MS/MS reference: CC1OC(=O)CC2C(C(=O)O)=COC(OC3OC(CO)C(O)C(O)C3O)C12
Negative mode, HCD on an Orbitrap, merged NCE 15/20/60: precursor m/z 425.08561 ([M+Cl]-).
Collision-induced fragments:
59.01344 55%, 69.03419 19%, 71.01346 20%, 89.02403 11%, 121.06541 20%, 183.06511 14%, 227.05488 16%, 389.10634 100%
